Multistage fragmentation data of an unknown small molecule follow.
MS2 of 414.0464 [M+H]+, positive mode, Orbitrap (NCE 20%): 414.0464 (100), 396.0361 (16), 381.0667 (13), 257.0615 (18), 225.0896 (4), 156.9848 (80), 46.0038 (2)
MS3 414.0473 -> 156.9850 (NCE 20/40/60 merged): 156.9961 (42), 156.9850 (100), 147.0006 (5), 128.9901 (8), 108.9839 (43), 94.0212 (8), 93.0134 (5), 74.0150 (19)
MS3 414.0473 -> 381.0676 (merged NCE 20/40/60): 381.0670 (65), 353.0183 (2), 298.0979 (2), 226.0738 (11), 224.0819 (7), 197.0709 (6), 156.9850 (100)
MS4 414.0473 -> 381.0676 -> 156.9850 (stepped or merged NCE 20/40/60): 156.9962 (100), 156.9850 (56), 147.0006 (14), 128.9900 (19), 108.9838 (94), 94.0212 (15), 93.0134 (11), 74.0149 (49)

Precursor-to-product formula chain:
C20H14ClFN3O2S+ -(C13H11N3OS)-> C7H3ClFO+
C20H14ClFN3O2S+ -(HS)-> C20H13ClFN3O2+ -(C13H10N3O)-> C7H3ClFO+
Formula: C20H13ClFN3O2S
Smiles: CN1C(=O)c2cccnc2Sc2cc(NC(=O)c3c(F)cccc3Cl)ccc21
